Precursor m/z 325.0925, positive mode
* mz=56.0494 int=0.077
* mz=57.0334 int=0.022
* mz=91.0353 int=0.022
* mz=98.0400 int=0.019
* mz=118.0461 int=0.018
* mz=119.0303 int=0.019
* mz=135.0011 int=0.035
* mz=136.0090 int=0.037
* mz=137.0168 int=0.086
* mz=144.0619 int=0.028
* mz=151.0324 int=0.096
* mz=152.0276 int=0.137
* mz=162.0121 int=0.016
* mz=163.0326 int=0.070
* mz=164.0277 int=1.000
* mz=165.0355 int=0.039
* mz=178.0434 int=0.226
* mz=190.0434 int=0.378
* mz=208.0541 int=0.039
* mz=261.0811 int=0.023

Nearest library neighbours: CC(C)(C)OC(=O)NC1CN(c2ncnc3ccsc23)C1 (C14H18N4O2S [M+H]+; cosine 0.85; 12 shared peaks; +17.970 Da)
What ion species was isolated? [M+H]+
Formula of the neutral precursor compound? C14H14F2N4OS
Give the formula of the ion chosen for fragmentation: C14H15F2N4OS+
Exercise: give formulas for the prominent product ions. 190.0434 C9H8N3S+, 178.0434 C8H8N3S+, 165.0355 C7H7N3S+, 164.0277 C7H6N3S+, 163.0326 C8H7N2S+, 152.0276 C6H6N3S+, 137.0168 C6H5N2S+, 56.0494 C3H6N+
Neutral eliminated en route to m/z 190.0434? C5H7F2NO
Output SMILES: O=C(NC1CN(c2ncnc3ccsc23)C1)C1CC(F)(F)C1
MS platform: Orbitrap ID-X
CE: NCE 60%
